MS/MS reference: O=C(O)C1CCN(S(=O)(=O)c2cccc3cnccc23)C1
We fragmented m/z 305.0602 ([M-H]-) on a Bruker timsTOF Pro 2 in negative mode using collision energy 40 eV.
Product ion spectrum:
S [above 30% of base peak] | 128.0506, 192.0127
M [5-30%] | 143.0620, 207.0237, 261.0707
W [below 5%] | 144.0450, 197.1085
